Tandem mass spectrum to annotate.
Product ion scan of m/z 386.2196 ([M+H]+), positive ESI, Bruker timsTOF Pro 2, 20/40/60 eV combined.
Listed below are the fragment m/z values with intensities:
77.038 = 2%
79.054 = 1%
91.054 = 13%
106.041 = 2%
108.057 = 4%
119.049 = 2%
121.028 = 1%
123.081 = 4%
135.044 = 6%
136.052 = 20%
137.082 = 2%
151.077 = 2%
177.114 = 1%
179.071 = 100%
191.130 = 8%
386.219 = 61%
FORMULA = C20H27N5O3
SMILES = COc1c(OC)ccc(C(=O)NCC2CCCN2c2cc(NC)ncn2)c1C
